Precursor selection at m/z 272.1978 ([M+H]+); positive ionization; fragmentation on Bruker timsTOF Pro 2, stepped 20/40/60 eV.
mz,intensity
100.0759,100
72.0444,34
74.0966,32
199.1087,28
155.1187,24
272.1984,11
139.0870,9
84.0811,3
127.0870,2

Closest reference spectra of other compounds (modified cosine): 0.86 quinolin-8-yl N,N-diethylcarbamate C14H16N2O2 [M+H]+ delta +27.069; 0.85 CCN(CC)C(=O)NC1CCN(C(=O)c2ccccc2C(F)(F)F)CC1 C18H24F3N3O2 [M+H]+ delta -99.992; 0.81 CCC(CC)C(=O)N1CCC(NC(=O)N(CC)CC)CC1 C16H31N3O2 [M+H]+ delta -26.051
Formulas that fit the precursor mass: C13H25N3O3 (+3.4 ppm), C13H25F4N (-6.6 ppm), C8H23F2N7O (-9.9 ppm); 4 CHNOPSFCl formulas within 10 ppm
What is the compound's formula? C13H25N3O3
Which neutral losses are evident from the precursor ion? C4H11N (diethylamine) to 199.1087
Diagnostic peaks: 84.0811 = tetrahydropyridinium (piperidine type)
Propose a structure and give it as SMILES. CCN(CC)C(=O)NC1CCN(C(=O)COC)CC1
